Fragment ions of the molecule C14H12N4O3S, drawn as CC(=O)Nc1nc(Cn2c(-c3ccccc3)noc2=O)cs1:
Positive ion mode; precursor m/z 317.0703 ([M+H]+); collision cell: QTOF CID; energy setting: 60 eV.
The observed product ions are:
strong (>30%): 113.0175 [C4H5N2S+] 70.9952
medium (5-30%): 86.0060 [C3H4NS+] 69.0451 115.0132
weak (<5%): 72.9913
Collision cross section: 172.1
